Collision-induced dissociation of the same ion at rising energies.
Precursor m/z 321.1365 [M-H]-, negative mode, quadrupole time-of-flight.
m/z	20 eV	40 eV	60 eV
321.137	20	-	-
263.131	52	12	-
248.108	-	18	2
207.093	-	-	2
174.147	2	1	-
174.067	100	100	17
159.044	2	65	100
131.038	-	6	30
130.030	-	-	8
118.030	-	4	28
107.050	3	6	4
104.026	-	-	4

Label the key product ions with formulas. 263.131 C16H15N4-; 174.067 C9H8N3O-; 118.030 C7H4NO-
Based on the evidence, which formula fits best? C18H18N4O2
Enter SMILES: Cc1cccc(NC(=O)COc2ccc(-c3ncnn3C)cc2)c1
